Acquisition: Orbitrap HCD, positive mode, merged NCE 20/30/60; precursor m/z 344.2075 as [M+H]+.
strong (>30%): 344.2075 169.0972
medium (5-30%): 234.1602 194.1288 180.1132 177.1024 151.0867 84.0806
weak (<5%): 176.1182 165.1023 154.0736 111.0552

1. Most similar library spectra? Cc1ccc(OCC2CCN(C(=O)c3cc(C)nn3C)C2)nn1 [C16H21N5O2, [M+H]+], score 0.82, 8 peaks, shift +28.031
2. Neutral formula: C18H25N5O2
3. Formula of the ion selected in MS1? C18H26N5O2+
4. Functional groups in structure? amide; pyrrolidine; pyrazole
5. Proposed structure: Cc1ccc(OCC2CCN(C(=O)c3cc(C(C)(C)C)[nH]n3)C2)nn1
